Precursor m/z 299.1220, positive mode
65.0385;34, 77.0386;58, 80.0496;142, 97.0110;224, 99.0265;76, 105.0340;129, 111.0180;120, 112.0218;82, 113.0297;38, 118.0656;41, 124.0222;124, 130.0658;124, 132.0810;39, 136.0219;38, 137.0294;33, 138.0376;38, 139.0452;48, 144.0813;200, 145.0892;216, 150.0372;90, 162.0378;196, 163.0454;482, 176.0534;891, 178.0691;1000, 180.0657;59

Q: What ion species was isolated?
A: [M+H]+
Q: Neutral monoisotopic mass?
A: 298.1140
Q: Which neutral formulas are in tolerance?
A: C17H18N2OS (+2.5 ppm), C15H20FO3P (+4.4 ppm), C13H18N2O6 (-5.9 ppm), C11H18ClF3N4 (-8.3 ppm); 38 CHNOPSFCl formulas within 10 ppm
Q: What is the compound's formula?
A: C17H18N2OS
Q: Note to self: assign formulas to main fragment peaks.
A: 178.0691 C10H12NS+, 176.0534 C10H10NS+, 163.0454 C9H9NS+
Q: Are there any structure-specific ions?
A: 105.0340 = benzoyl
Q: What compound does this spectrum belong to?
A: N-[cyclopropyl(4-cyclopropyl-1,3-thiazol-2-yl)methyl]benzamide
Q: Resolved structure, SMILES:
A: O=C(NC(c1nc(C2CC2)cs1)C1CC1)c1ccccc1
Q: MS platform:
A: Bruker timsTOF Pro 2
Q: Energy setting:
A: 40 eV
Q: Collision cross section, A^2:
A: 171.3
